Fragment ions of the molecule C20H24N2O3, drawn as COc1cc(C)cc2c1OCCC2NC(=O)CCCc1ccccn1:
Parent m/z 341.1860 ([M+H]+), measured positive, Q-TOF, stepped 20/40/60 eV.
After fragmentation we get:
dominant [>30%]:
177.092 [C11H13O2+]
intermediate [5-30%]:
91.054 [C7H7+] 115.054 [C9H7+] 117.070 [C9H9+] 119.086 [C9H11+] 120.081 [C8H10N+] 134.073 [C9H10O+] 145.065 [C10H9O+] 148.076 [C9H10NO+] 149.097 [C10H13O+] 162.068 [C10H10O2+] 165.103 [C9H13N2O+] 341.186 [C20H25N2O3+]
minor [<5%]:
105.070 [C8H9+] 119.049 [C8H7O+] 121.065 [C8H9O+] 146.072 [C10H10O+] 147.044 [C9H7O2+]
Collision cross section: 189.1
